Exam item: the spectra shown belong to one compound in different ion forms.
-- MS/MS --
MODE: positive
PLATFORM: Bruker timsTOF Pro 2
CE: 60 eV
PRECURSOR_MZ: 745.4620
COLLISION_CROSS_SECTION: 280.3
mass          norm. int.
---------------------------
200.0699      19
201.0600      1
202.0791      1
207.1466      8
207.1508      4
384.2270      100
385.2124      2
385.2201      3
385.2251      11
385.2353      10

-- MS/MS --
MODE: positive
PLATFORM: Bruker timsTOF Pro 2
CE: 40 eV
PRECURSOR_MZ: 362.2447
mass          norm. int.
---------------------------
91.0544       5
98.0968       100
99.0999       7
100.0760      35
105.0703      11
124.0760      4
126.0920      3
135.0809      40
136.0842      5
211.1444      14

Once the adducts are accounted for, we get 361.2364 from 745.4620 as [2M+Na]+, 361.2374 from 362.2447 as [M+H]+.
- what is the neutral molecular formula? C20H31N3O3
- Fragmentation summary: from the [M+H]+ precursor, 211.1444 C11H19N2O2+; 135.0809 C9H11O+; 105.0703 C8H9+; 100.0760 C5H10NO+; 98.0968 C6H12N+
- Molecular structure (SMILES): COCc1ccc(CNC(=O)N2CCC(CN3CCOCC3)CC2)cc1
